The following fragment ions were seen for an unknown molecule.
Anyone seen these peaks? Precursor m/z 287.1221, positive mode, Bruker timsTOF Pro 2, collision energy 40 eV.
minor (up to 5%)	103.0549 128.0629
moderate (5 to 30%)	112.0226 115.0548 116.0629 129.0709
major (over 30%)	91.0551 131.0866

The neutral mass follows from [M+H]+ as 287.1221 - 1.0073 = 286.1148 Da.
Against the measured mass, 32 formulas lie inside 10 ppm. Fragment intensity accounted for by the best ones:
C11H13F3N6 -1.9 ppm, 100%
C10H17F3N2O4 +2.7 ppm, 100%
C16H18N2OS +2.9 ppm, 100%
C8H14F4N6O -5.9 ppm, 100%
C9H15FN8S +8.3 ppm, 100%
The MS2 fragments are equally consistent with C16H18N2OS and with C11H13F3N6; C16H18N2OS is the formula (+2.9 ppm, RDBE 9).
Product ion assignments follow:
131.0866 C10H11+, loss of C6H8N2OS
129.0709 C10H9+, loss of C6H10N2OS
116.0629 C9H8+, loss of C7H11N2OS
115.0548 C9H7+, loss of C7H12N2OS
91.0551 C7H7+, loss of C9H12N2OS
These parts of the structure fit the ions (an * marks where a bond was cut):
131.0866 *C1(c2cccc(C)c2)CC1
129.0709 *C1(c2cccc(C)c2)CC1
116.0629 *c1cccc(C2(*)CC2)c1
115.0548 *c1cccc(C2(*)CC2)c1
Solution: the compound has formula C16H18N2OS and SMILES Cc1cccc(C2(C(=O)NCc3csc(C)n3)CC2)c1.
